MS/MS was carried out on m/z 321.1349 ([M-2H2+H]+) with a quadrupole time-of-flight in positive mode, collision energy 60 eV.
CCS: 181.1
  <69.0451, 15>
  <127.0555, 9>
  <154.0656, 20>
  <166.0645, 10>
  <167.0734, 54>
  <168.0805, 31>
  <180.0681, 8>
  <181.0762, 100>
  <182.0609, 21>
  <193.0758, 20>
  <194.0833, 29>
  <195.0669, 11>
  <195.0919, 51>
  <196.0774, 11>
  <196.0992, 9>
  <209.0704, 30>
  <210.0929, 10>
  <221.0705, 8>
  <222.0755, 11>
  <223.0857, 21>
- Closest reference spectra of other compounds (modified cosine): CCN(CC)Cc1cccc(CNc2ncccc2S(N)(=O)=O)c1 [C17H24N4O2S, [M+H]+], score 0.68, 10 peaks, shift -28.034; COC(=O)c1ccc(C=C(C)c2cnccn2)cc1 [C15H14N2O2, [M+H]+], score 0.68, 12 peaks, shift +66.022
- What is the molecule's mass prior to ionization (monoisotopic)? 324.1586
- Best-fit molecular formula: C18H20N4O2
- Write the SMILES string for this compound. COc1ccc2[nH]cc(C3=CCN(Cc4nc(C)no4)CC3)c2c1
- Name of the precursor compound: 5-methoxy-3-{1-[(3-methyl-1,2,4-oxadiazol-5-yl)methyl]-1,2,3,6-tetrahydropyridin-4-yl}-1H-indole
